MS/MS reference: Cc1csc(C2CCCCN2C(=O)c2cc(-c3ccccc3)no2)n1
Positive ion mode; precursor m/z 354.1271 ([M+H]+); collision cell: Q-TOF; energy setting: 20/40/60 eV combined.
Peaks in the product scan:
big peaks, > 30 %: 354.128 [C19H20N3O2S+], 144.045 [C9H6NO+], 116.050 [C8H6N+]
mid-size peaks, 5–30 %: 77.039 [C6H5+], 166.069 [C9H12NS+], 241.098 [C14H13N2O2+], 193.080 [C10H13N2S+], 112.022 [C5H6NS+], 138.038 [C7H8NS+], 172.040 [C10H6NO2+], 100.022 [C4H6NS+], 89.039
CCS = 187.5
